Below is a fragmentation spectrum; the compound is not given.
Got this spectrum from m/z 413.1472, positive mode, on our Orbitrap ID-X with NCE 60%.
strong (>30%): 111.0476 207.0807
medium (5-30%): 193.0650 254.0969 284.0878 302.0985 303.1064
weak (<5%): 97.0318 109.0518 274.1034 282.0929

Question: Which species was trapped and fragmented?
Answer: [M+H]+
Question: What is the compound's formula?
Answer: C26H18F2N2O
Question: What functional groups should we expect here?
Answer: ketone, benzene ring, pyridine, aryl fluoride
Question: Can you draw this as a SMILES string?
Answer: O=C1c2ccccc2C(Cc2ccnc(F)c2)(Cc2ccnc(F)c2)c2ccccc21
